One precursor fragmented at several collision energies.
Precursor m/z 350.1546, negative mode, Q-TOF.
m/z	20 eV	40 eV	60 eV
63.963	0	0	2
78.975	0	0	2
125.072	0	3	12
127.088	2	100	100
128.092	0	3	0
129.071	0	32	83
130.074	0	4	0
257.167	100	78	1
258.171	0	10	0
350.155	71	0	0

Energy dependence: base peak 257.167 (C16H21N2O-) at low CE -> 127.088 (C6H11N2O-) at high CE.
Question: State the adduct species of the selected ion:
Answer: [M-H]-
Question: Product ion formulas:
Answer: 257.167 C16H21N2O-, 129.071 C10H9-, 127.088 C6H11N2O-, 125.072 C6H9N2O-
Question: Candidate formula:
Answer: C17H25N3O3S
Question: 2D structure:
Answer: CNS(=O)(=O)N1CCC(C(=O)NC2CCc3cc(C)ccc32)CC1
Question: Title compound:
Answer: N-(5-methyl-2,3-dihydro-1H-inden-1-yl)-1-(methylsulfamoyl)piperidine-4-carboxamide
